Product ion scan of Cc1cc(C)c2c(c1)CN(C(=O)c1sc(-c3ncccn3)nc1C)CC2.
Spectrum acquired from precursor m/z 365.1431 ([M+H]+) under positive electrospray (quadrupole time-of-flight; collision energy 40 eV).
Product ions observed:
[101.0063, 6]  [106.0411, 7]  [123.0021, 3]  [133.1021, 3]  [145.1020, 10]  [160.1130, 20]  [162.1287, 4]  [170.0971, 7]  [176.0287, 34]  [178.0442, 63]  [188.1079, 6]  [204.0232, 100]  [206.0398, 9]  [226.1231, 4]  [233.0500, 37]  [365.1440, 65]
Ion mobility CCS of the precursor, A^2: 191.1
